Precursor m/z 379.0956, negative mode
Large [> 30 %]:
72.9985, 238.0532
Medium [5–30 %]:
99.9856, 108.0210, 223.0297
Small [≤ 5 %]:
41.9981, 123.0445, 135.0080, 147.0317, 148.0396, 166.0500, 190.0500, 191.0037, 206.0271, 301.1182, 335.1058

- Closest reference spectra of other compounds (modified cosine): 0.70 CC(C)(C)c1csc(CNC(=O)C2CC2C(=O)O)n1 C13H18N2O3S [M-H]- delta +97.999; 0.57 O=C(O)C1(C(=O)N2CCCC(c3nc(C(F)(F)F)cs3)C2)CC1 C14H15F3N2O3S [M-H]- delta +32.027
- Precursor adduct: [M-H]-
- Monoisotopic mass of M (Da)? 380.1042
- Proposed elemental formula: C17H20N2O6S
- Product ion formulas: 301.1182 C16H17N2O4-; 238.0532 C11H12NO3S-; 108.0210 C6H4O2-; 99.9856 C3H2NOS-; 72.9985 C2H3NS-
- Rings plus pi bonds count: 9
- So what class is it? Amino acids, peptides, and analogues
- NPClassifier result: Amino acids and Peptides; β-lactams
- Proposed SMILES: COc1cccc(OC)c1C(=O)NC1C(=O)N2C1SC(C)(C)C2C(=O)O
- Identify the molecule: methicillin
- Which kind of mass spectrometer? Orbitrap ID-X
- Which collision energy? NCE 15/20/60 merged
